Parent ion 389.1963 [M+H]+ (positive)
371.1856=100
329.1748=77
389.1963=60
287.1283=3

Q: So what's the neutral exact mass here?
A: 388.1886
Q: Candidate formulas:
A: C13H30FN4O6P (+0.8 ppm), C22H28O6 (+1.1 ppm), C16H29FN6S2 (+2.9 ppm), C21H23F3N4 (+4.0 ppm), C23H29FO2S (+4.6 ppm); 45 CHNOPSFCl formulas within 5 ppm
Q: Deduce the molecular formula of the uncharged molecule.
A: C22H28O6
Q: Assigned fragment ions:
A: 371.1856 C22H27O5+; 329.1748 C20H25O4+; 287.1283 C17H19O4+
Q: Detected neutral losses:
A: H2O (water) to 371.1856; C2H4O2 (acetic acid) to 329.1748
Q: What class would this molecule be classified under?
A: Benzopyrans / 1-benzopyrans
Q: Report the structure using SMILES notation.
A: CCCC(CC(=O)O)c1c2c(c(O)c3c1OC(C)C(C)C3=O)C=CC(C)(C)O2
Q: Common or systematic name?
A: Isoapetalic acid
Q: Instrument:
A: Orbitrap ID-X
Q: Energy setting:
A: NCE 20%
